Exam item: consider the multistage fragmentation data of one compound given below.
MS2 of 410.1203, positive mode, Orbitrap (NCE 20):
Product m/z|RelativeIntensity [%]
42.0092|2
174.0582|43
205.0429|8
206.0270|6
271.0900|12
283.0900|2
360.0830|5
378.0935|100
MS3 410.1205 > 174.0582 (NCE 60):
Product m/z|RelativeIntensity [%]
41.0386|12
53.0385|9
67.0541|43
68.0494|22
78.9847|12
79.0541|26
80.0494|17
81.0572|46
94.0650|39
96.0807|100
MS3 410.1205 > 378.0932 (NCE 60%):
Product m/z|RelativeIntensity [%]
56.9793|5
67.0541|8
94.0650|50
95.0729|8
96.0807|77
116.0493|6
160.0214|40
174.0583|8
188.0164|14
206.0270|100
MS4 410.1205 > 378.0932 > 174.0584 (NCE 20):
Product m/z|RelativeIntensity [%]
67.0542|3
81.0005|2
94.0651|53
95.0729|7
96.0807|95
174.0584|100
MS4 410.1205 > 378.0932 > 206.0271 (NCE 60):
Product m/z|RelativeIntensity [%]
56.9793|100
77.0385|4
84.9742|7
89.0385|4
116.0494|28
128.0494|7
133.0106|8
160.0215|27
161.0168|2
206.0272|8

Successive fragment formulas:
C18H24N3O4S2+ -(C11H12N2O2S)-> C7H12NO2S+
C18H24N3O4S2+ -(CH4O)-> C17H20N3O3S2+ -(C10H8N2OS)-> C7H12NO2S+
C18H24N3O4S2+ -(CH4O)-> C17H20N3O3S2+ -(C7H12N2OS)-> C10H8NO2S+
- Precursor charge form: [M+H]+
- What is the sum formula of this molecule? C18H23N3O4S2
- Structure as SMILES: O=S(C)(=O)N1CCC(CNC(=O)c2csc(-c3ccccc3)n2)(OC)CC1
